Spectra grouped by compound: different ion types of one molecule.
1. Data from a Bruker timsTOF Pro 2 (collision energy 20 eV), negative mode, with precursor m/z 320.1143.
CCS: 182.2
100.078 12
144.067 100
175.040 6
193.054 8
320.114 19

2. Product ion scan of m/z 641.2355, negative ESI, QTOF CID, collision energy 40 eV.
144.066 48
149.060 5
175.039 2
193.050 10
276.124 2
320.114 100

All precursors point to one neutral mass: 321.1216 from 320.1143 as [M-H]-; 321.1214 from 641.2355 as [2M-H]-.
MolecularFormula: C16H19NO6
Formula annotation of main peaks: from the [2M-H]- precursor, 320.114 C16H18NO6-; 193.050 C10H9O4-; 149.060 C9H9O2-; 144.066 C6H10NO3-
Give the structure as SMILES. O=C(O)CC1CN(C(=O)Cc2ccc3c(c2)OCCO3)CCO1
